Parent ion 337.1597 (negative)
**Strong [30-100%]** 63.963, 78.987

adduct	[M-H]-
neutral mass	338.1664
candidate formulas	C17H26N2O3S (+1.7 ppm), C20H22F4 (+3.6 ppm), C15H23FN6S (-5.7 ppm), C13H26N2O8 (-5.7 ppm); 43 CHNOPSFCl formulas within 10 ppm
formula	C17H26N2O3S
fragments	78.987 CH3O2S-, 63.963 O2S-
smiles	c1cc(NCCCS(C)(=O)=O)c(C)cc1C(=O)NC1CCCC1
instrument	Bruker timsTOF Pro 2
collision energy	60 eV
ccs	192.7
